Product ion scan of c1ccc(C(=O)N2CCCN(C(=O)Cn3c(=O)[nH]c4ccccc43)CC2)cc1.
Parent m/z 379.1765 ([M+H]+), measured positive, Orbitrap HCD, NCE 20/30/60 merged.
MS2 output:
mz,intensity
105.033,999
205.134,654
147.055,307
95.049,266
379.176,223
119.060,124
162.091,82
175.050,71
77.038,45
